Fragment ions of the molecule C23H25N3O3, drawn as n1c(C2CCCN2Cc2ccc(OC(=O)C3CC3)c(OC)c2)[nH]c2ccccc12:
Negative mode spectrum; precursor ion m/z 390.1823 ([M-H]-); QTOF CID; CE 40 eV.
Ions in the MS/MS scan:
390.183;360|322.156;716|306.125;136|198.103;71|186.104;675|184.087;91|
162.056;51|145.076;100|143.062;149|136.040;67|134.024;172|131.061;1000|
130.054;282|123.045;178|122.038;144|121.030;76
CCS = 196.4
